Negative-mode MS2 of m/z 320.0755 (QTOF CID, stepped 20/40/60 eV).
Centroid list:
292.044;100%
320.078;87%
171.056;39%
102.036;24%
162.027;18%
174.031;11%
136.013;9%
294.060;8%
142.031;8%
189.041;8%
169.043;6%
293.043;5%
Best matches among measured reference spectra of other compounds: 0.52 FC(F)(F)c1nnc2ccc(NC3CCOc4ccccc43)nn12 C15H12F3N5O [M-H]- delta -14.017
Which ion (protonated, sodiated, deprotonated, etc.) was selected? [M-H]-
Which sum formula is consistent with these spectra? C14H10F3N5O
Note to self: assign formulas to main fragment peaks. 294.060 C12H7F3N5O-; 292.044 C12H5F3N5O-; 189.041 C6H4F3N4-; 171.056 C10H7N2O-; 162.027 C5H3F3N3-; 142.031 C9H4NO-; 136.013 C3HF3N3-
Mass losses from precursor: C2H2 (acetylene) to 294.060; C2H4 (ethylene) to 292.044
Give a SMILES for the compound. N1(C(=O)c2cccc(C#N)c2)CCn2c(nnc2C(F)(F)F)C1
What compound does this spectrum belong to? 3-[3-(trifluoromethyl)-5H,6H,7H,8H-[1,2,4]triazolo[4,3-a]pyrazine-7-carbonyl]benzonitrile
